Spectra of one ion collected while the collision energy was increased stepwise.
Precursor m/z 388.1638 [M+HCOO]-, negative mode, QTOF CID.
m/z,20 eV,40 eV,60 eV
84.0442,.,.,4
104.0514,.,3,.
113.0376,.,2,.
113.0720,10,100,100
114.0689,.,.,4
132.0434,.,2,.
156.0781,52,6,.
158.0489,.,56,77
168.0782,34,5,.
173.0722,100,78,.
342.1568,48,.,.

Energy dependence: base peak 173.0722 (C10H9N2O-) at low CE -> 113.0720 (C5H9N2O-) at high CE.
FRAGMENTS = 342.1568 C17H20N5O3-, 173.0722 C10H9N2O-, 168.0782 C7H10N3O2-, 156.0781 C6H10N3O2-, 113.0720 C5H9N2O-
FORMULA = C17H21N5O3
SMILES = CC(CNC(=O)N1CCNC(=O)CC1)c1nc(-c2ccccc2)no1
